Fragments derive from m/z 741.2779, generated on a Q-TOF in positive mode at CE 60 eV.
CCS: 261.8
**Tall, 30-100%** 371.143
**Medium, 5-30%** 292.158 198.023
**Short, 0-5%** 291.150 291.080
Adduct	[2M+H]+
Formula	C20H22N2O3S
Precursor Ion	C40H45N4O6S2+
Groups	amide; aniline nitrogen; sulfonamide; benzene ring
Name	N-[3-({1',2'-dihydrospiro[cyclopentane-1,3'-indol]-1'-yl}carbonyl)phenyl]methanesulfonamide
Smiles	CS(=O)(=O)Nc1cccc(C(=O)N2CC3(CCCC3)c3ccccc32)c1
